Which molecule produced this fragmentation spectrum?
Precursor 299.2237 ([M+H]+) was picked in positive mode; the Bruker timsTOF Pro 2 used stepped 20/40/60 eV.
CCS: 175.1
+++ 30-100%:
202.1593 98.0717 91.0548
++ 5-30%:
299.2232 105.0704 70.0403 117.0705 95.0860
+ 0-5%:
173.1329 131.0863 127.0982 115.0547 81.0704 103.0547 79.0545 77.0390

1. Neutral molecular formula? C18H26N4
2. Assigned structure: CCn1cnnc1CNC1CCC(C)(c2ccccc2)CC1
